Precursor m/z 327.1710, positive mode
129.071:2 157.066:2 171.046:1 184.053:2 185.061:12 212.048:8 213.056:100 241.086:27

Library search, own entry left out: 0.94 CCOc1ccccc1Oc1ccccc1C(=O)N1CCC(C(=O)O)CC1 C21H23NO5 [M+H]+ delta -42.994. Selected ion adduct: [M+H]+. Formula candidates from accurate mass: C12H28ClN4O2P (-0.4 ppm), C19H22N2O3 (+2.1 ppm), C16H23F5O (-9.8 ppm); 39 CHNOPSFCl formulas within 10 ppm. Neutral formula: C19H22N2O3. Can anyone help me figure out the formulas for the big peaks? 241.086 C15H13O3+, 213.056 C13H9O3+, 185.061 C12H9O2+. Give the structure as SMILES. C(=O)(c1ccccc1Oc1ccccc1OCC)N1CCC(N)C1. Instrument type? Bruker timsTOF Pro 2. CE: 40 eV. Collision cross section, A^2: 175.3.
